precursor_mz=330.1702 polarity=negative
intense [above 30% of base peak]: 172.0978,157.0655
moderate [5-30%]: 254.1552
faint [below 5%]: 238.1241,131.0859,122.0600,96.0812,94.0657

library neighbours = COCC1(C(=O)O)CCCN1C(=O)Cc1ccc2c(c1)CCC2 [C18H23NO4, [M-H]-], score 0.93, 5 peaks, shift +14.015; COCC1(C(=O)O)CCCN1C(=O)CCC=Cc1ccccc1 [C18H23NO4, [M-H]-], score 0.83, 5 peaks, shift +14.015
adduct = [M-H]-
formula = C19H25NO4
name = 1-[2-(2,3-dihydro-1H-inden-5-yl)acetyl]-3-(methoxymethyl)piperidine-3-carboxylic acid
smiles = c1cc2c(cc1CC(=O)N1CCCC(COC)(C(=O)O)C1)CCC2
instrument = Bruker timsTOF Pro 2
collision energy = 40 eV
ccs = 262.9
